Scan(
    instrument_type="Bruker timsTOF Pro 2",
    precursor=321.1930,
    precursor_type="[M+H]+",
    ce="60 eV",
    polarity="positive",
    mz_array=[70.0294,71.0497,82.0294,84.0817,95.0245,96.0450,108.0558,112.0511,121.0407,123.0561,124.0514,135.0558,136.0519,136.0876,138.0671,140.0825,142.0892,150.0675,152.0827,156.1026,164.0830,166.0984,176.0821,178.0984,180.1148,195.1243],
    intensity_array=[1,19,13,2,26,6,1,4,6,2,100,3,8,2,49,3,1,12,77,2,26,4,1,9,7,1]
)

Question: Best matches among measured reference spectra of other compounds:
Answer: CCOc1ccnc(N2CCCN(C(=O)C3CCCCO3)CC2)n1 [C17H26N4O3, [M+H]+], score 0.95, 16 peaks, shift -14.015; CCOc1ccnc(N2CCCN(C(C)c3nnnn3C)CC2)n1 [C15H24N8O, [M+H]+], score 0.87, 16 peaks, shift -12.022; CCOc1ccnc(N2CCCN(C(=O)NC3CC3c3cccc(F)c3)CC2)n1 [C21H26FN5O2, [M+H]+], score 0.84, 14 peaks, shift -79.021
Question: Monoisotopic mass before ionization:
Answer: 320.1848
Question: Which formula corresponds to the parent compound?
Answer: C16H24N4O3
Question: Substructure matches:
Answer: amide, pyrimidine
Question: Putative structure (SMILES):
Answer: CCOc1ccnc(N2CCCN(C(=O)C3CCCO3)CC2)n1
